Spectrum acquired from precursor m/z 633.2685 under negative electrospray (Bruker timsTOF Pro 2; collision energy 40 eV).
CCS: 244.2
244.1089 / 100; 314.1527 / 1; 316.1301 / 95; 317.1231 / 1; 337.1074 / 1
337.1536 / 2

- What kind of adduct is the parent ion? [2M-H]-
- Mass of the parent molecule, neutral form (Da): 317.1376
- Give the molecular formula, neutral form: C16H19N3O4
- Major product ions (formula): 316.1301 C16H18N3O4-, 244.1089 C13H14N3O2-
- Write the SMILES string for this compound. O=C(O)CCN(CC1CCCO1)C(=O)c1ccc2[nH]ncc2c1
